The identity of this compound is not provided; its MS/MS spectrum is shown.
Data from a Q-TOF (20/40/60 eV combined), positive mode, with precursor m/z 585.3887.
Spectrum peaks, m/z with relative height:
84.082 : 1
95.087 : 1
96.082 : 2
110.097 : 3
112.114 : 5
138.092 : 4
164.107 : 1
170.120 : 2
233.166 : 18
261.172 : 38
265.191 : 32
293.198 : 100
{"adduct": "[2M+H]+", "neutral_mass": "292.1899", "fragments": "138.092 C8H12NO+; 112.114 C7H14N+; 110.097 C7H12N+", "formula": "C15H24N4O2", "rdbe": "6", "groups": "amide; methoxy", "smiles": "COC1(C)CCCN(C(=O)C2CCc3[nH]nnc3C2)CC1"}
